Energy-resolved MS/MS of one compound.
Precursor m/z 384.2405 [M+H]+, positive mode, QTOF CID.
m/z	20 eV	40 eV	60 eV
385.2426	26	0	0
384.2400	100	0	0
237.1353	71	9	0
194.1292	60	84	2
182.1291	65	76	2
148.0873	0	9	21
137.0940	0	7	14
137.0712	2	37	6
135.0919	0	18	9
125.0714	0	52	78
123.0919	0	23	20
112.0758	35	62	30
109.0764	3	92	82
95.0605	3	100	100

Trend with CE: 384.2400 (C21H30N5O2+) dominant early, 95.0605 (C5H7N2+) dominant late.
fragments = 237.1353 C11H17N4O2+, 194.1292 C10H16N3O+, 182.1291 C9H16N3O+, 148.0873 C8H10N3+, 137.0712 C7H9N2O+, 135.0919 C8H11N2+, 125.0714 C6H9N2O+, 123.0919 C7H11N2+
formula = C21H29N5O2
smiles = C(NC(=O)NCC1CC1c1ccccc1)C1OCCN(C)C1c1cnn(C)c1
